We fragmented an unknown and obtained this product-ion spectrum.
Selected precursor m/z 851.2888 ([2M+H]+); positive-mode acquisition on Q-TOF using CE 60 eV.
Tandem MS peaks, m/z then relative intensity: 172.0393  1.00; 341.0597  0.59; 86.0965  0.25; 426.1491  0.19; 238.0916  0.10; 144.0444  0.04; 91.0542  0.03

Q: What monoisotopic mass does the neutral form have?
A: 425.1409
Q: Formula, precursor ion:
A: C44H47N6O8S2+
Q: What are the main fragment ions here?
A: 172.0393 C10H6NO2+, 144.0444 C9H6NO+, 86.0965 C5H12N+
Q: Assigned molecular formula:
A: C22H23N3O4S
Q: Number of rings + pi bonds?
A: 13
Q: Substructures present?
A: amide; sulfonamide; benzene ring; pyridine; piperidine
Q: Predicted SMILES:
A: O=C(NCc1ccccc1S(=O)(=O)N1CCCCC1)c1cc(O)nc2ccccc12
